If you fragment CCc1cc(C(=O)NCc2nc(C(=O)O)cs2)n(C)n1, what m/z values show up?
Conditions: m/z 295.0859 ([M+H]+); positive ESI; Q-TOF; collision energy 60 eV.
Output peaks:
moderate (5-30%):
80.0498	81.0452	82.0655	83.0604	94.0539	95.0605	111.0916	111.9854	122.0472	123.0926	124.0883	135.0921	139.0318	140.0408	166.0976	166.9912	167.0653
intense (above 30% of base peak):
109.0767	137.0717	152.0828
CCS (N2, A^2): 165.3
